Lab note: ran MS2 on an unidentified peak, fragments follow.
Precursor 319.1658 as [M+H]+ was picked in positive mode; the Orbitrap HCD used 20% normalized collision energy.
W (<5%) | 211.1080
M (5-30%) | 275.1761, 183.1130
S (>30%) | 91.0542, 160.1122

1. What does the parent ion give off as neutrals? CO2 (carbon dioxide) to 275.1761
2. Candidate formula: C17H22N2O4
3. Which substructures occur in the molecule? amide; carbamate; benzene ring; morpholine; pyrrolidine
4. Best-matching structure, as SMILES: O=C(C1CCCN1C(=O)OCc1ccccc1)N1CCOCC1
